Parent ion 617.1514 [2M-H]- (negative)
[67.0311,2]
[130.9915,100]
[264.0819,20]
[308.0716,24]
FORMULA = C13H15N3O4S
FRAGMENTS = 130.9915 C3H3N2O2S-
RDBE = 8
GROUPS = carboxylic acid, aniline nitrogen, sulfonamide, benzene ring, imidazole
SMILES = CC(C)(C(=O)O)c1ccc(NS(=O)(=O)c2cnc[nH]2)cc1
INSTRUMENT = Bruker timsTOF Pro 2
COLLISION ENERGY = 40 eV
CCS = 231.6
